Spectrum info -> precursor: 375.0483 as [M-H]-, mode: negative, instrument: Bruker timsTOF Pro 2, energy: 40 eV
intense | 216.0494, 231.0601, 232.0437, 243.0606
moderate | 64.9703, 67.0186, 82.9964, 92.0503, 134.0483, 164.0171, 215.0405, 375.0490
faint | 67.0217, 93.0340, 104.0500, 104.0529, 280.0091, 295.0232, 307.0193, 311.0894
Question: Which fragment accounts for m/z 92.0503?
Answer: C6H6N-
Question: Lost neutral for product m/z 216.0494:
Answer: C5H5NO3S
Question: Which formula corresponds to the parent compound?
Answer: C17H16N2O4S2
Question: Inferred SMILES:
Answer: C(NS(=O)(=O)c1ccc(C(=O)NCc2cccs2)cc1)c1ccco1
Question: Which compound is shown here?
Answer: 4-{[(furan-2-yl)methyl]sulfamoyl}-N-[(thiophen-2-yl)methyl]benzamide
